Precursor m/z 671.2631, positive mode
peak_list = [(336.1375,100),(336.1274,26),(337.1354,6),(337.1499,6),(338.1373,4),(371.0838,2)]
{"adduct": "[2M+H]+", "neutral_mass": "335.1270", "formula": "C19H17N3O3", "instrument": "Bruker timsTOF Pro 2", "collision_energy": "40 eV", "ccs": "276.2"}
